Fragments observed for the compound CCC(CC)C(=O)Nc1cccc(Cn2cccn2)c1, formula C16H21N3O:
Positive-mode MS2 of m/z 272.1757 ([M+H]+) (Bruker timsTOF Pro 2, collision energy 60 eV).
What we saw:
large (over 30%) at m/z 77.0385 [C6H5+] 79.0542 [C6H7+] 91.0542 [C7H7+] 106.0654 [C7H8N+].
medium (5 to 30%) at m/z 89.0385 [C7H5+] 103.0546 115.0540 117.0700.
